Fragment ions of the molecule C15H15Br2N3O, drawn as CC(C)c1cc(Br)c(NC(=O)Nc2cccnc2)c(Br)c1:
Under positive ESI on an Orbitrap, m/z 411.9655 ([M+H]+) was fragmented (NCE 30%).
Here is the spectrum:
+++ [> 30 %]: 121.039 [C6H5N2O+] | ++ [5–30 %]: 95.060 [C5H7N2+] | + [≤ 5 %]: 411.967 [C15H16Br2N3O+]
